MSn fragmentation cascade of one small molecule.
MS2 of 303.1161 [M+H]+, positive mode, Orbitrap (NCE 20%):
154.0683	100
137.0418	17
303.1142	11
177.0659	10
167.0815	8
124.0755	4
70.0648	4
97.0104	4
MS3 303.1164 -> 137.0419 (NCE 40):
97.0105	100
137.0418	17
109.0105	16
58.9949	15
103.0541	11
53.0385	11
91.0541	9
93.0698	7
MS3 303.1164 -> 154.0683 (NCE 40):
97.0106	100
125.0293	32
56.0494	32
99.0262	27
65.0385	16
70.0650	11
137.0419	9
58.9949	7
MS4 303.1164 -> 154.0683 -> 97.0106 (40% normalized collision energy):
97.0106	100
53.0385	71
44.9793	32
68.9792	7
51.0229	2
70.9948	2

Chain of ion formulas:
C16H19N2O2S+ -(C8H10N2O2)-> C8H9S+
C16H19N2O2S+ -(C8H7NO2)-> C8H12NS+ -(C3H7N)-> C5H5S+
Q: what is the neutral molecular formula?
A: C16H18N2O2S
Q: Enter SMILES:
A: COc1cccc(NC(=O)NCC2(c3cccs3)CC2)c1
